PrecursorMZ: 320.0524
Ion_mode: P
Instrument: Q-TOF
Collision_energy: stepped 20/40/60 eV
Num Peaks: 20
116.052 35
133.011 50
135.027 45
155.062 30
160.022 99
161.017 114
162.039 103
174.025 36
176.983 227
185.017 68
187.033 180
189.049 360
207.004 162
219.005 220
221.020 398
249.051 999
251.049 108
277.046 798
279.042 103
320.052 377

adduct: [M+H-NH3]+
formula: C14H16N4O2S2
smiles: CC(Sc1ncnc2sc3c(c12)CCCC3)C(=O)NC(N)=O
name: (2-{8-thia-4,6-diazatricyclo[7.4.0.0,2,7]trideca-1(9),2,4,6-tetraen-3-ylsulfanyl}propanoyl)urea
